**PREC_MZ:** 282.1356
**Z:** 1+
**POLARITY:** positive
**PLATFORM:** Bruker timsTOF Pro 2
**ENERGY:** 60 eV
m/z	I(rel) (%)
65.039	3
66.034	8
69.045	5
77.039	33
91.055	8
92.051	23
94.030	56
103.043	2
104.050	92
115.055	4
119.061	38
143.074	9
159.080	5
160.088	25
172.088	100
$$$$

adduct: [M+H]+
neutral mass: 281.1277
formula: C15H15N5O
fragments: 172.088 C10H10N3+, 119.061 C7H7N2+, 94.030 C5H4NO+
diagnostic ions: 77.039 = phenyl
name: N-[2-(3-phenyl-1H-1,2,4-triazol-5-yl)ethyl]-1H-pyrrole-2-carboxamide
smiles: O=C(NCCc1nc(-c2ccccc2)n[nH]1)c1ccc[nH]1
